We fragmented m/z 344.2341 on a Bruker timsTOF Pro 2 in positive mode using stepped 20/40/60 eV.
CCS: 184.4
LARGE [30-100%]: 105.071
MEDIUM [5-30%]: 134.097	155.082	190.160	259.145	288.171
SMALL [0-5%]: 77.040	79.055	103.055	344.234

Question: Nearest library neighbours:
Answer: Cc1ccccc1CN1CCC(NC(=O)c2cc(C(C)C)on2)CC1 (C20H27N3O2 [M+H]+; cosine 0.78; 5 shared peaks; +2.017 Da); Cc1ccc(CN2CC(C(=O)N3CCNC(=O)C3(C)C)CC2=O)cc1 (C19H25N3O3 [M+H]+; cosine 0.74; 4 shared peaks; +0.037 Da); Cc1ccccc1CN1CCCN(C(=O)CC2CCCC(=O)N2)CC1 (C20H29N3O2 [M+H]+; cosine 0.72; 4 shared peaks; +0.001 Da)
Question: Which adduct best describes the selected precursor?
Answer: [M+H]+
Question: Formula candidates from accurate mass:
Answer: C17H30FN3O3 (-0.9 ppm), C20H29N3O2 (+2.5 ppm), C10H27F2N9O2 (+3.6 ppm), C17H33ClF3N (+4.3 ppm), C13H26FN9O (+7.0 ppm); 20 CHNOPSFCl formulas within 10 ppm
Question: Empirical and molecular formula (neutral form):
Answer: C20H29N3O2
Question: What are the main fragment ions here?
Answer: 288.171 C16H22N3O2+; 190.160 C13H20N+; 155.082 C7H11N2O2+; 134.097 C9H12N+; 105.071 C8H9+
Question: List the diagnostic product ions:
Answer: 77.040 = phenyl
Question: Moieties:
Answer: tertiary amine; benzene ring
Question: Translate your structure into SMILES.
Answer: Cc1ccc(CN(Cc2nnc(C3CCCOC3)o2)C(C)(C)C)cc1
